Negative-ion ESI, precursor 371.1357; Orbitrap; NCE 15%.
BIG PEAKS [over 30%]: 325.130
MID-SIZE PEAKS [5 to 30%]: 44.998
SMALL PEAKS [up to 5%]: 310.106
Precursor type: [M+HCOO]-. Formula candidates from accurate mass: C15H20F2N4S (-0.5 ppm), C14H22ClF3N2O (+0.7 ppm), C17H18N4O3 (-1.2 ppm), C16H22O7 (+2.9 ppm), C10H15FN10O2 (+3.5 ppm); 25 CHNOPSFCl formulas within 5 ppm. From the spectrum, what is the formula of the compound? C17H18N4O3. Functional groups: methoxy; benzene ring. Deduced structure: COc1cc(-c2nnn(-c3ccccc3)c2N)cc(OC)c1OC.
